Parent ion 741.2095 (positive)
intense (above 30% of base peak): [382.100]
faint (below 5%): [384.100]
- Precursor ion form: [2M+Na]+
- What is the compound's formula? C18H18FN3O2S
- Rings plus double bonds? 11
- Instrument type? Bruker timsTOF Pro 2
- Which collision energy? 40 eV
- CCS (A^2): 247.3
